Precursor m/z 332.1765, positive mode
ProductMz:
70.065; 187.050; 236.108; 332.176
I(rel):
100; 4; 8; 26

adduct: [M+H]+
formula: C18H22FN3O2
rdbe: 9
smiles: COc1ccc(CC(=O)N2CCCC2c2c(C)n[nH]c2C)cc1F
instrument: Orbitrap ID-X
collision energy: 20% (normalized)
